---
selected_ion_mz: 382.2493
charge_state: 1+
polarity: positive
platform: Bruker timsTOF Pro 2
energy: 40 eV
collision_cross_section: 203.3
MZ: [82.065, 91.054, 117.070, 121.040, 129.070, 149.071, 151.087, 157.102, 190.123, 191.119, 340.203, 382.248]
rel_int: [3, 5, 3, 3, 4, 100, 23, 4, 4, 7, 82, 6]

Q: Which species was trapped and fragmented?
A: [M+H]+
Q: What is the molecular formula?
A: C23H31N3O2
Q: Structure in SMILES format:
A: CCN(c1ccc(C(=O)N2CCC(c3ccccc3)C(CO)C2)cn1)C(C)C
